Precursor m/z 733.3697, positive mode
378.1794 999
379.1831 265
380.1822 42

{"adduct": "[2M+Na]+", "formula": "C20H25N3O3", "instrument": "Bruker timsTOF Pro 2", "collision_energy": "40 eV", "ccs": "265.9"}
